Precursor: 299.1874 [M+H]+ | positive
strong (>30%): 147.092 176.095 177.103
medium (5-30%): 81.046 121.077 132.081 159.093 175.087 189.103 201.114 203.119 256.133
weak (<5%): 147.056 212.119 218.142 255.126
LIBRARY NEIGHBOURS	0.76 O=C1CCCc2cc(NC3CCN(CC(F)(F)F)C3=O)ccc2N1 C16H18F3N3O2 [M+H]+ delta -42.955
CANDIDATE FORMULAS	C17H22N4O (+2.6 ppm), C16H27ClN2O (-3.6 ppm), C17H30S2 (+4.1 ppm); 17 CHNOPSFCl formulas within 10 ppm
FORMULA	C17H22N4O
GROUPS	lactam, aniline nitrogen, benzene ring, pyrazole
SMILES	CC(C)n1nccc1CNc1ccc2c(c1)CCCC(=O)N2
INSTRUMENT	Bruker timsTOF Pro 2
COLLISION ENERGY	40 eV
CCS	180.7
